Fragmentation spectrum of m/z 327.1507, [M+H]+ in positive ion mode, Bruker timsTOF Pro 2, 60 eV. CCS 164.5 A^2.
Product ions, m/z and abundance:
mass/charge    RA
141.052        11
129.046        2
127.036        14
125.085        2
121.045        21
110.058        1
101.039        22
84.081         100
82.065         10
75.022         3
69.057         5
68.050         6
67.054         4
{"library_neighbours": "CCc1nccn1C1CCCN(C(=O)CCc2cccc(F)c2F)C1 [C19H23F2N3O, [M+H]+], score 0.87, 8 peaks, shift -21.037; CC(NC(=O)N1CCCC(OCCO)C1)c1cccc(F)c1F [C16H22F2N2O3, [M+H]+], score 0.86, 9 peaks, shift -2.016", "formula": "C16H20F2N2O3", "groups": "carboxylic acid; amide; secondary amine; benzene ring; pyrrolidine; aryl fluoride", "smiles": "CC1(NCC(=O)O)CCN(C(=O)CCc2cc(F)ccc2F)C1", "name": "2-({1-[3-(2,5-difluorophenyl)propanoyl]-3-methylpyrrolidin-3-yl}amino)acetic acid"}
